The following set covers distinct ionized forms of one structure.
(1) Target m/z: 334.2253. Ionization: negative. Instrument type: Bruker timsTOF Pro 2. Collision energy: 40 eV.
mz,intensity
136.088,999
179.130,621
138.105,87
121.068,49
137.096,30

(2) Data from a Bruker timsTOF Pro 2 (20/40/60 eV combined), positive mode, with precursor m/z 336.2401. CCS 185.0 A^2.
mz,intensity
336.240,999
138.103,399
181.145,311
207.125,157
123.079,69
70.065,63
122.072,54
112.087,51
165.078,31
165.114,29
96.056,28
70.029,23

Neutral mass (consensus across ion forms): 335.2326 from 334.2253 as [M-H]-; 335.2328 from 336.2401 as [M+H]+
Formula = C17H29N5O2
Fragments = from the [M-H]- precursor, 179.130 C9H15N4-, 138.105 C7H12N3-, 136.088 C7H10N3-
Smiles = CC(C)c1nnc2n1CCN(C(=O)NCC1CC(C)(C)CO1)C2C
